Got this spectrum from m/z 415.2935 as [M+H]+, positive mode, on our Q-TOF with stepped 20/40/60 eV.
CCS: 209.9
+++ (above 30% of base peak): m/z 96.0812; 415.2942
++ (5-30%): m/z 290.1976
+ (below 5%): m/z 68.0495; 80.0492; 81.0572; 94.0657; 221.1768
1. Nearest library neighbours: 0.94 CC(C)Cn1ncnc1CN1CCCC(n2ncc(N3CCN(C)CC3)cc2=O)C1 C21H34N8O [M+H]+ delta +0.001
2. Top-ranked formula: C21H34N8O
3. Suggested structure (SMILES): CC(C)c1nnc(CN2CCCC(n3ncc(N4CCN(C)CC4)cc3=O)C2)n1C
